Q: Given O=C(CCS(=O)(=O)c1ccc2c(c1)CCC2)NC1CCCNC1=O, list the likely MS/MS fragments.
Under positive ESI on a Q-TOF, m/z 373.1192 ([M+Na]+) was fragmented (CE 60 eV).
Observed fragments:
strong (>30%): 135.053 [C5H8N2NaO+]
medium (5-30%): 116.050 121.051 121.054 [C7H7NO+] 137.056 141.011 150.096 165.039 [C9H9OS+] 165.044 184.035 191.076 191.079 [C8H12N2NaO2+] 191.083 194.099
weak (<5%): 123.096 137.068 [C5H10N2NaO+] 139.124 149.057 [C7H10NaO2+]
CCS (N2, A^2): 189.8
